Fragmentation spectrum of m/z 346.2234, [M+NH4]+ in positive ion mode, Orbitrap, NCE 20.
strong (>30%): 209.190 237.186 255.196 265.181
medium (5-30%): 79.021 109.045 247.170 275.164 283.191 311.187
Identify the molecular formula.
C17H28O6
Which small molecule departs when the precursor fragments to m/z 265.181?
CH7NO3
